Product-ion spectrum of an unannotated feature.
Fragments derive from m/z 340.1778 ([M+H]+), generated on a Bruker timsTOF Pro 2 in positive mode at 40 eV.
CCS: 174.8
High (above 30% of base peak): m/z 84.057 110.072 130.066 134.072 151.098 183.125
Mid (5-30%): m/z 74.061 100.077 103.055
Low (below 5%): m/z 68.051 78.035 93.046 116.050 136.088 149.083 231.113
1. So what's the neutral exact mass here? 339.1695
2. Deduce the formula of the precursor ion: C18H22N5O2+
3. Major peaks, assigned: 183.125 C8H15N4O+, 151.098 C7H11N4+, 134.072 C7H8N3+, 130.066 C9H8N+, 110.072 C5H8N3+, 103.055 C8H7+, 100.077 C5H10NO+, 84.057 C3H6N3+
4. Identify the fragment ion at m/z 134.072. C7H8N3+
5. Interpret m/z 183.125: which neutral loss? C10H7NO
6. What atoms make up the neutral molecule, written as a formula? C18H21N5O2
7. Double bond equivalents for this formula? 11
8. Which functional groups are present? amide, methoxy, nitrile, benzene ring, pyrrolidine
9. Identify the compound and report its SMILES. COC1CC(c2nc(C)n[nH]2)N(C(=O)CCc2ccc(C#N)cc2)C1
